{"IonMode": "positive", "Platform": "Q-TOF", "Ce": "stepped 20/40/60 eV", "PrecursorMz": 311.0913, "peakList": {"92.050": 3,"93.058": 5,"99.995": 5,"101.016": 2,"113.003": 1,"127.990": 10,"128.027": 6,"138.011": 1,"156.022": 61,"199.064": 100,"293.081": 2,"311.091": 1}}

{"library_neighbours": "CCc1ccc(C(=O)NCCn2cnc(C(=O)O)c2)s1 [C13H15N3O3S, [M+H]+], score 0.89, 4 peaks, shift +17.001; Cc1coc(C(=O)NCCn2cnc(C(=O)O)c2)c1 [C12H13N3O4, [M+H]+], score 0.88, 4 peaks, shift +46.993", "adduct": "[M+H]+", "formula": "C13H15ClN4O3", "fragments": "199.064 C9H12ClN2O+; 156.022 C7H7ClNO+; 128.027 C6H7ClN+; 127.990 C5H3ClNO+; 99.995 C4H3ClN+", "rdbe": "8", "groups": "carboxylic acid, amide, imidazole, aryl chloride", "smiles": "CCn1cc(Cl)cc1C(=O)NCCn1cnc(C(=O)O)c1"}
